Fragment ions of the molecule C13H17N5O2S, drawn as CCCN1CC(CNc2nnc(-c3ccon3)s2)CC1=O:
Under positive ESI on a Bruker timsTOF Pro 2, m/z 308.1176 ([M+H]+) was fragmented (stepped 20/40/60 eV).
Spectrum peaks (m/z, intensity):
strong (>30%): 308.119 [C13H18N5O2S+]
medium (5-30%): 274.131 199.091 249.045 [C10H9N4O2S+] 126.092 [C7H12NO+] 140.108 [C8H14NO+]
weak (<5%): 98.061 [C5H8NO+] 291.093 [C13H15N4O2S+] 110.036 221.051 [C9H9N4OS+] 181.019 [C6H5N4OS+] 194.998
Collision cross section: 170.5
